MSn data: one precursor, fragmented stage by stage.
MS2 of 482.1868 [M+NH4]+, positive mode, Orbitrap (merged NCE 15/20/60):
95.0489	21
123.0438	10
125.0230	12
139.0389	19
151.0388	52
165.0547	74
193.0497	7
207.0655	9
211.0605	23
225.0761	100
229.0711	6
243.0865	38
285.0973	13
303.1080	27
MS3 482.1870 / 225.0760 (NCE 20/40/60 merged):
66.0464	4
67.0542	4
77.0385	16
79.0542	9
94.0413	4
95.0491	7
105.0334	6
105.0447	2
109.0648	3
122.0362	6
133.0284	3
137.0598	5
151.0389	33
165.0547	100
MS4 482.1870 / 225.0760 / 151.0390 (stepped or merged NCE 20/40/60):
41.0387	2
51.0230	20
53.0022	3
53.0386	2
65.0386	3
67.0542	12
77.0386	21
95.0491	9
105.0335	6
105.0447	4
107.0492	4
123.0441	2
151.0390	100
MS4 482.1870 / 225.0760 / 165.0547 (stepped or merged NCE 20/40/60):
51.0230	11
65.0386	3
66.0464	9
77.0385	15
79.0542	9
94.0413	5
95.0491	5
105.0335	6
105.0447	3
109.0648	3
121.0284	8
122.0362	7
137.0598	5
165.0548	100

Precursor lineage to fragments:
C19H32NO13+, minus C8H19NO8 gives C11H13O5+, minus C3H6O2 gives C8H7O3+
C19H32NO13+, minus C8H19NO8 gives C11H13O5+, minus C2H4O2 gives C9H9O3+
- Identify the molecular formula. C19H28O13
- Classify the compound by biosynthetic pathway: Terpenoids > Monoterpenoids
- Propose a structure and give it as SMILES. COC(=O)C1=COC(OC2OC(CO)C(O)C(O)C2O)C(C(C)OC(C)=O)C1CC(=O)O
- Which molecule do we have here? Diderroside
- Genus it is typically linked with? Calycophyllum
